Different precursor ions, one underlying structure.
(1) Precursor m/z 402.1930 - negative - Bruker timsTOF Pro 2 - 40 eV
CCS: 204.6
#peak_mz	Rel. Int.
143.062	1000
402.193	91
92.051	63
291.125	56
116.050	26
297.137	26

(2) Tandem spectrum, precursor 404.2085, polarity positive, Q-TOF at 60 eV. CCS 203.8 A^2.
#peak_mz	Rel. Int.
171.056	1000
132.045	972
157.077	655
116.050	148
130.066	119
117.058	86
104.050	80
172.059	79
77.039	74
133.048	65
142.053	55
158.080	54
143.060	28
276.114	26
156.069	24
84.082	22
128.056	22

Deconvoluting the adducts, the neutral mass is 403.2003 from 402.1930 as [M-H]-; 403.2012 from 404.2085 as [M+H]+.
Question: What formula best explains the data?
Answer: C23H25N5O2
Question: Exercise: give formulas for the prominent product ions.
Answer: from the [M+H]+ precursor, 171.056 C10H7N2O+; 157.077 C10H9N2+; 132.045 C8H6NO+; 130.066 C9H8N+; 116.050 C8H6N+
Question: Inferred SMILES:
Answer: NC(=O)C1CCCN(Cc2ccccc2NC(=O)c2ccn(-c3ccccc3)n2)C1
Question: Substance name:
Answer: 1-{[2-(1-phenyl-1H-pyrazole-3-amido)phenyl]methyl}piperidine-3-carboxamide
